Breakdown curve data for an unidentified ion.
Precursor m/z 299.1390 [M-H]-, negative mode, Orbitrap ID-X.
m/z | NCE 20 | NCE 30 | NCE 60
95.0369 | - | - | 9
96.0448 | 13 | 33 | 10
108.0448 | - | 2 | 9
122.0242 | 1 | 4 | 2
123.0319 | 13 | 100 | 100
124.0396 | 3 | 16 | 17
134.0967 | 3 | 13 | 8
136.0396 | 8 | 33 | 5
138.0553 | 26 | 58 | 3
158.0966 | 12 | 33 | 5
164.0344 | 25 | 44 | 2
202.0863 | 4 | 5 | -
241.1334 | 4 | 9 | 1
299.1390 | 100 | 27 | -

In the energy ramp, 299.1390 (C17H19N2O3-) starts as the base peak and 123.0319 (C6H5NO2-) ends as it.
Which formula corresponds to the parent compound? C17H20N2O3. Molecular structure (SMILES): Cc1[nH]ccc(=O)c1OCC(=O)Nc1ccc(C(C)C)cc1.
